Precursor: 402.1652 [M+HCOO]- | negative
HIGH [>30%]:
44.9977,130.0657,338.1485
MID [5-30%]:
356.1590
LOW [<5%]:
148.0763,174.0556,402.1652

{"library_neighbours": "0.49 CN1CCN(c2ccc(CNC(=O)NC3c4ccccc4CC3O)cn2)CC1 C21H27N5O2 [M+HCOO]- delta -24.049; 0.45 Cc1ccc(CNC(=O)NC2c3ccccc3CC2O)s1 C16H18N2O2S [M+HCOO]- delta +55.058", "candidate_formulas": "C18H26F2NO2P (+0.2 ppm), C10H22F3N9S (-0.3 ppm), C17H22F3N3O2 (+1.6 ppm), C15H27F3NO3P (-3.0 ppm), C15H33ClNO2PS (+3.3 ppm); 27 CHNOPSFCl formulas within 5 ppm", "formula": "C17H22F3N3O2", "rdbe": "7", "groups": "alcohol; tertiary amine; urea; benzene ring; pyrrolidine; trifluoromethyl", "smiles": "O=C(NCC1CCN(CC(F)(F)F)C1)NC1c2ccccc2CC1O", "instrument": "Orbitrap ID-X", "collision_energy": "NCE 20%"}
